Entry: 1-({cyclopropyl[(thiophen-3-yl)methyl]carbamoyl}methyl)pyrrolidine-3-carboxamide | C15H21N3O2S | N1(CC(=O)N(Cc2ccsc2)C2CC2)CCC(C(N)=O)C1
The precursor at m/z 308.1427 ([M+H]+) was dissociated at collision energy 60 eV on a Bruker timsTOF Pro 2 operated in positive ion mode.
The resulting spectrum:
  67.0417 [2] [C4H5N+]
  68.0497 [6] [C4H6N+]
  69.0339 [7] [C4H5O+]
  70.0654 [46] [C4H8N+]
  80.0496 [6] [C5H6N+]
  82.0654 [28] [C5H8N+]
  97.0113 [61] [C5H5S+]
  98.0608 [100] [C5H8NO+]
  99.0066 [3]
  109.0764 [2] [C6H9N2+]
  110.0611 [3] [C6H8NO+]
  127.0871 [51] [C6H11N2O+]
CCS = 174.4
